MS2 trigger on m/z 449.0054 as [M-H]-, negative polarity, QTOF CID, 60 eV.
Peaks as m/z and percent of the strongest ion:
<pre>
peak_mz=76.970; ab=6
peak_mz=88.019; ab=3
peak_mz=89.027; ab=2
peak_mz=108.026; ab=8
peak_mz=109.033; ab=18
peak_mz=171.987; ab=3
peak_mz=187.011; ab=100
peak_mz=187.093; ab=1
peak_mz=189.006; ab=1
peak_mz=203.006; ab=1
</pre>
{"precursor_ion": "C16H15ClFN2O6S2-", "formula": "C16H16ClFN2O6S2", "rdbe": "9", "groups": "aniline nitrogen; sulfonamide; benzene ring; aryl fluoride; aryl chloride", "smiles": "CS(=O)(=O)Nc1ccc(S(=O)(=O)Nc2cc3c(cc2Cl)OCCCO3)c(F)c1"}
